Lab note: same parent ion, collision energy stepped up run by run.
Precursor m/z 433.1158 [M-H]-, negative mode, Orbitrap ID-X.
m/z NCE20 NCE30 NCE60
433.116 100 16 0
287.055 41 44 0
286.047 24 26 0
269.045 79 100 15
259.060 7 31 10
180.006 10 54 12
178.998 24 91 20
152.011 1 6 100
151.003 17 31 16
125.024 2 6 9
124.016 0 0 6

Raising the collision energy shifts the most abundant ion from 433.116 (C21H21O10-) to 152.011 (C7H4O4-).
FRAGMENTS: 287.055 C15H11O6-, 286.047 C15H10O6-, 269.045 C15H9O5-, 259.060 C14H11O5-, 180.006 C8H4O5-, 178.998 C8H3O5-, 152.011 C7H4O4-, 151.003 C7H3O4-
FORMULA: C21H22O10
SMILES: CC1OC(OC2C(=O)c3c(O)cc(O)cc3OC2c2ccc(O)cc2)C(O)C(O)C1O
NAME: Isoengeletin
